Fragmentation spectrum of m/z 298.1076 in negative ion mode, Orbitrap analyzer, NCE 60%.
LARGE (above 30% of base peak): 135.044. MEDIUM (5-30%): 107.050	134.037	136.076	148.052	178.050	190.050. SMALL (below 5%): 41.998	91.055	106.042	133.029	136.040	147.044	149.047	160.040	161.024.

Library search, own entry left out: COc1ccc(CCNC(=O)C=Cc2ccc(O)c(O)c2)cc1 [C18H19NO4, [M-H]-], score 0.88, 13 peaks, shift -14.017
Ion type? [M-H]-
Formulas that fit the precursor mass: C12H17F4NO3 (+1.4 ppm), C17H17NO4 (-2.9 ppm), C11H22ClNO6 (+4.4 ppm); 17 CHNOPSFCl formulas within 5 ppm
Determine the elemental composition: C17H17NO4
Fragment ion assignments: 190.050 C10H8NO3-, 178.050 C9H8NO3-, 161.024 C9H5O3-, 148.052 C9H8O2-, 136.076 C8H10NO-, 135.044 C8H7O2-, 134.037 C8H6O2-, 107.050 C7H7O-
Class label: Phenylpropanoids and polyketides > Cinnamic acids and derivatives
Output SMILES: O=C(C=Cc1ccc(O)c(O)c1)NCCc1ccc(O)cc1
What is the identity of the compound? n-trans-caffeoyltyramine
Where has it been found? Lycium chinense, Limoniastrum guyonianum, Ceratostigma willmottianum and others
